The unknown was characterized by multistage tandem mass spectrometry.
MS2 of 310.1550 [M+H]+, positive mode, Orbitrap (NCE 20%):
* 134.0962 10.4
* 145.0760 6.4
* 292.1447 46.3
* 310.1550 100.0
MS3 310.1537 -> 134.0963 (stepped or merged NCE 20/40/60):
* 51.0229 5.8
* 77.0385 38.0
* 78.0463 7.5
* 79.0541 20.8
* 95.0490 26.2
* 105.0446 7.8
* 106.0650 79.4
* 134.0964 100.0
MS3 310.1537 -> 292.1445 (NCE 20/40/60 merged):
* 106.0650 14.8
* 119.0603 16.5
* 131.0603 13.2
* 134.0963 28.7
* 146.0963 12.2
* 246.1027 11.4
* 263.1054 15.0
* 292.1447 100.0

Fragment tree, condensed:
C18H20N3O2+ -(C9H8N2O2)-> C9H12N+
C18H20N3O2+ -(H2O)-> C18H18N3O+
Question: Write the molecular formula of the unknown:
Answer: C18H19N3O2
Question: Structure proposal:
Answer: CCN(C(=O)Cn1c(CO)nc2ccccc21)c1ccccc1
